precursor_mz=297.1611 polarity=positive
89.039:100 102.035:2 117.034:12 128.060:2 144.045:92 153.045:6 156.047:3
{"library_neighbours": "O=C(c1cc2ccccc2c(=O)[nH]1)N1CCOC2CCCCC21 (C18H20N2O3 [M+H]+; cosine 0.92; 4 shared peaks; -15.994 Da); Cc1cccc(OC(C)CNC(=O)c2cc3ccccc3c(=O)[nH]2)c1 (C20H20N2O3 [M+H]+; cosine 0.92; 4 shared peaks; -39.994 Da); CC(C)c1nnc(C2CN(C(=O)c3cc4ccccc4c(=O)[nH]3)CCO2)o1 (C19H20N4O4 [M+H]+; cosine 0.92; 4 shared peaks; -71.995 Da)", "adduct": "[M+H]+", "candidate_formulas": "C13H23F3N2S (+1.4 ppm), C12H22F2N2O4 (-3.2 ppm), C18H20N2O2 (+4.5 ppm), C13H26FO4P (-4.9 ppm), C11H17FN8O (+9.8 ppm); 25 CHNOPSFCl formulas within 10 ppm", "formula": "C18H20N2O2", "fragments": "156.047 C10H6NO+, 153.045 C10H5N2+, 144.045 C9H6NO+", "smiles": "[nH]1c(C(=O)N(CC2CC2)CC2CC2)cc2ccccc2c1=O", "name": "N,N-bis(cyclopropylmethyl)-1-oxo-1,2-dihydroisoquinoline-3-carboxamide", "instrument": "Bruker timsTOF Pro 2", "collision_energy": "60 eV", "ccs": "254.1"}
